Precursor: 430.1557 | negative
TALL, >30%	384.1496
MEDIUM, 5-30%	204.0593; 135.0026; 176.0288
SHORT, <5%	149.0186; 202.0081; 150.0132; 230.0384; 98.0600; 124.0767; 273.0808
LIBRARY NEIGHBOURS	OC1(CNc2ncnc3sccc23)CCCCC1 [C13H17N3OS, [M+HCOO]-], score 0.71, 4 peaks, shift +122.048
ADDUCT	[M+HCOO]-
CANDIDATE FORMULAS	C19H23N5O2S (+0.7 ppm), C14H24ClN9S (+2.9 ppm), C24H20FN3O (-4.0 ppm), C11H24FN7O5S (+8.1 ppm), C22H25FNO2P (-8.3 ppm); 88 CHNOPSFCl formulas within 10 ppm
FORMULA	C19H23N5O2S
NEUTRAL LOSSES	CH2O2 (formic acid from the adduct) to 384.1496
SMILES	O=C(NC1CN(C(=O)C2CCCN2c2ncnc3sccc23)C1)C1CCC1
INSTRUMENT	Bruker timsTOF Pro 2
COLLISION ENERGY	stepped 20/40/60 eV
CCS	204.0
